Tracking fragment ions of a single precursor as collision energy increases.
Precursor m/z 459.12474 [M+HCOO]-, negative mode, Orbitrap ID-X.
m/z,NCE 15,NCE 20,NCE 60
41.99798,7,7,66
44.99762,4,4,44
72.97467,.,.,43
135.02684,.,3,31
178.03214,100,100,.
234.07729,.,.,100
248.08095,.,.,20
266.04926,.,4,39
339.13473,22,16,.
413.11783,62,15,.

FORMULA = C22H18N6OS
SMILES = O=C(CSc1nnc2c3cc(-c4ccccc4)nn3ccn12)NCc1ccccc1
NAME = N-BENZYL-2-[(9-PHENYLPYRAZOLO[1,5-A][1,2,4]TRIAZOLO[3,4-C]PYRAZIN-3-YL)SULFANYL]ACETAMIDE
